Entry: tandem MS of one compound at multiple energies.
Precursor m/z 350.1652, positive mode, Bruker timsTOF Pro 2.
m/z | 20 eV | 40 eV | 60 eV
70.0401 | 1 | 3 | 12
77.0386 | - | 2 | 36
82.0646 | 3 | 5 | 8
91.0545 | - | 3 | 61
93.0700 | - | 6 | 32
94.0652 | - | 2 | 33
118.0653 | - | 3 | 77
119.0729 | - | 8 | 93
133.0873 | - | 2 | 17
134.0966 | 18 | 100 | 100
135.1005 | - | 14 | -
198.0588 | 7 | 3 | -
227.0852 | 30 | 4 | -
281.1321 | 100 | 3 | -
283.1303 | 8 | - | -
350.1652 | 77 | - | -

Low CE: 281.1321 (C14H21N2O2S+) most intense. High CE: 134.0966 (C9H12N+) most intense.
{"adduct": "[M+H]+", "fragments": "281.1321 C14H21N2O2S+; 227.0852 C10H15N2O2S+; 134.0966 C9H12N+; 133.0873 C9H11N+; 119.0729 C8H9N+; 118.0653 C8H8N+; 93.0700 C7H9+; 91.0545 C7H7+", "formula": "C16H23N5O2S", "smiles": "c1cc(C)c(N(C)C)cc1S(=O)(=O)N1CCC(n2cncn2)CC1", "name": "N,N,2-trimethyl-5-{[4-(1H-1,2,4-triazol-1-yl)piperidin-1-yl]sulfonyl}aniline"}
